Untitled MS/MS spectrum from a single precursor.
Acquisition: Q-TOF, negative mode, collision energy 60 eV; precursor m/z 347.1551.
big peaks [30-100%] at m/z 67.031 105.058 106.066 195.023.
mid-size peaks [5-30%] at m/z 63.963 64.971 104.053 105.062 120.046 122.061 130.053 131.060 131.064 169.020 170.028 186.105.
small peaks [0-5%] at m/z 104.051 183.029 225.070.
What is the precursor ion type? [M-H]-. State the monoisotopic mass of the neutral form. 348.1620. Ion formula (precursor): C17H23N4O2S-. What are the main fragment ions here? 195.023 C8H7N2O2S-, 106.066 C7H8N-, 105.058 C7H7N-, 67.031 C3H3N2-, 64.971 HO2S-. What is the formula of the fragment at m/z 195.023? C8H7N2O2S-. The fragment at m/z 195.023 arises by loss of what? C9H16N2. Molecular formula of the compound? C17H24N4O2S. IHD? 8. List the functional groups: aniline nitrogen; sulfonamide; benzene ring; imidazole. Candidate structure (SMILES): Cc1c(NCc2nccn2C(C)C)cccc1S(=O)(=O)NC1CC1.
